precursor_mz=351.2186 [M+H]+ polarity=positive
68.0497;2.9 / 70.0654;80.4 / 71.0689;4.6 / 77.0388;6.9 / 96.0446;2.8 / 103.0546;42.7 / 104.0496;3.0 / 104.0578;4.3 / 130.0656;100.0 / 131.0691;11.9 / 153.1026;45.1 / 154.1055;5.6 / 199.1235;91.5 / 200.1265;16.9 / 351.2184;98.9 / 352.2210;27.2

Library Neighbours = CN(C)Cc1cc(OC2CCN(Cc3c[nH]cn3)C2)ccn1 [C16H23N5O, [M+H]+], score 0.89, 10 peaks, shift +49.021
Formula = C21H26N4O
Smiles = c1cc(C#N)ccc1C(C)N1CCC(Oc2ccnc(CN(C)C)c2)C1
Name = 4-{1-[3-({2-[(dimethylamino)methyl]pyridin-4-yl}oxy)pyrrolidin-1-yl]ethyl}benzonitrile
Instrument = Bruker timsTOF Pro 2
Collision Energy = stepped 20/40/60 eV
Ccs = 179.8
